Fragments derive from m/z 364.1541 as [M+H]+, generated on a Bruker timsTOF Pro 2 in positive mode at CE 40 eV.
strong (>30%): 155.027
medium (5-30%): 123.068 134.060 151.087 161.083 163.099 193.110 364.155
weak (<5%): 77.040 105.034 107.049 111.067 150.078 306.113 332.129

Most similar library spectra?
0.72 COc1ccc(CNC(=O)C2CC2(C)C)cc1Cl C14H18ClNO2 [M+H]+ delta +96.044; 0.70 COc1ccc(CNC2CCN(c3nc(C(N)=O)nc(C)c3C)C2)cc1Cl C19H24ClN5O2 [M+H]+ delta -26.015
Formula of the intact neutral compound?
C17H22ClN5O2
Which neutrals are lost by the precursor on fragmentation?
CH4O (methanol) to 332.129
Number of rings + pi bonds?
9
Structural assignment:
COc1ccc(CNC2CN(c3ccnc(N)n3)CC2OC)cc1Cl
